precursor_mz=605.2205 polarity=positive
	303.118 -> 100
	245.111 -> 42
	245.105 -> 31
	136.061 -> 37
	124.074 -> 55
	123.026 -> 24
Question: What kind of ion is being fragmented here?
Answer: [2M+H]+
Question: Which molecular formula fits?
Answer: C16H15FN2O3
Question: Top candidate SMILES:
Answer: Cn1ccc(C(=O)NC2(c3ccccc3F)COC2)cc1=O
Question: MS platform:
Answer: Bruker timsTOF Pro 2
Question: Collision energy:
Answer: 60 eV
Question: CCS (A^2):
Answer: 238.1
